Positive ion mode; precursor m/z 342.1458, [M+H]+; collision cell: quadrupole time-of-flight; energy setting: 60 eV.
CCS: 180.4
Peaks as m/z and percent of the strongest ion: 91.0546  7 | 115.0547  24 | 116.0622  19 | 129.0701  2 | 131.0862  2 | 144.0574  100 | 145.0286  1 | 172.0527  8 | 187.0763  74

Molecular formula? C18H19N3O4. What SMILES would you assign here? CC(C)c1ccc2occ(C(=O)N3CCOCC3c3ncon3)c2c1. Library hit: 3-(1,2,4-oxadiazol-3-yl)-4-[5-(propan-2-yl)-1-benzofuran-3-carbonyl]morpholine.
